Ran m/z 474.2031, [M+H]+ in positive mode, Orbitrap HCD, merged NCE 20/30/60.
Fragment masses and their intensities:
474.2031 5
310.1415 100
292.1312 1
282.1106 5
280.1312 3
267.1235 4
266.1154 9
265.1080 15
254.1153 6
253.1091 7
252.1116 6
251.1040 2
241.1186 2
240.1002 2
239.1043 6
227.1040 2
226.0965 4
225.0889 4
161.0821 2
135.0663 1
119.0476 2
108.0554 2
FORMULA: C20H27N9O3S
SMILES: CS(=O)(=O)N1CCN(Cc2cn3cc(-c4cnc(N)nc4)nc(N4CCOCC4)c3n2)CC1
